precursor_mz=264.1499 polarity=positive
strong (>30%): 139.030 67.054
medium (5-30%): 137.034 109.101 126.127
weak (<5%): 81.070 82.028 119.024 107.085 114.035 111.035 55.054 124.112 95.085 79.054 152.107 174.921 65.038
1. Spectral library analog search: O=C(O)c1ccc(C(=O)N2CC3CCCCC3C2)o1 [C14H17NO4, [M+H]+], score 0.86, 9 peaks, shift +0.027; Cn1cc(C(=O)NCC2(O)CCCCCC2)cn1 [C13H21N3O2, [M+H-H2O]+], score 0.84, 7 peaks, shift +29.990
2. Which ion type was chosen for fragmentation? [M+H]+
3. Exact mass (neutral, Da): 263.1434
4. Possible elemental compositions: C17H17N3 (+1.4 ppm), C9H18F5N3 (+2.0 ppm), C14H18FN3O (-2.9 ppm), C7H15F2N9 (+2.9 ppm), C9H21N5O2S (+3.9 ppm)
5. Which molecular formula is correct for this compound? C14H18FN3O
6. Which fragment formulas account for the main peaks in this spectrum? 139.030 C6H4FN2O+, 126.127 C8H16N+, 109.101 C8H13+, 81.070 C6H9+, 67.054 C5H7+
7. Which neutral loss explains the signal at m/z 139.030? C8H15N
8. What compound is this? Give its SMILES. N1(C(=O)Nc2ccc(F)nc2)CC2CCCC(C2)C1
9. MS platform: Orbitrap ID-X
10. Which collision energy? NCE 60
